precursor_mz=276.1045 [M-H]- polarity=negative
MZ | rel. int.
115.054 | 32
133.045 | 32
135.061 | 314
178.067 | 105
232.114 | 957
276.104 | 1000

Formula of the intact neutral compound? C15H16FNO3. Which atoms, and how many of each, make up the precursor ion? C15H15FNO3-. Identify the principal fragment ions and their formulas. 232.114 C14H15FNO-; 178.067 C10H9FNO-; 135.061 C9H8F-. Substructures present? carboxylic acid, amide, benzene ring, pyrrolidine, aryl fluoride. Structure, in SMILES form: O=C(O)C1CCN(C(=O)C2CC2c2cccc(F)c2)C1. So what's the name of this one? 1-[2-(3-fluorophenyl)cyclopropanecarbonyl]pyrrolidine-3-carboxylic acid. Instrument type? Bruker timsTOF Pro 2. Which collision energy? 20/40/60 eV combined. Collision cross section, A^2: 178.8.
